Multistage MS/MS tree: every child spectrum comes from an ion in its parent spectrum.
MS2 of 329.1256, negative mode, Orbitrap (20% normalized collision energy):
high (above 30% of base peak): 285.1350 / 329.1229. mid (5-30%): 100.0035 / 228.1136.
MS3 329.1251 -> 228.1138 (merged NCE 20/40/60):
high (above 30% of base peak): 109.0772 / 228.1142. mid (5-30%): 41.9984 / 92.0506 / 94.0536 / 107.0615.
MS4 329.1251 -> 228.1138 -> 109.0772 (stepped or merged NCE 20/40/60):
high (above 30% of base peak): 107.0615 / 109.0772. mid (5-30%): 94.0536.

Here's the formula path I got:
C16H17N4O4- -(C3H3NO3)-> C13H14N3O- -(C7H5NO)-> C6H9N2-
adduct	[M-H]-
formula	C16H18N4O4
smiles	c1cc(NC(=O)c2c(C)nn(C)c2C)ccc1C(=O)NCC(=O)O
